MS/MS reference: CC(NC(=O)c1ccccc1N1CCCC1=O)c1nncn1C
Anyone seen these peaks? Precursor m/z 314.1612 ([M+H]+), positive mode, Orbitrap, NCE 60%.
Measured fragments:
- tall [30-100%]: 188.071, 160.076, 132.081
- medium [5-30%]: 117.057
- short [0-5%]: 187.087, 170.060, 142.065, 132.044, 130.065, 121.076, 115.054, 104.049
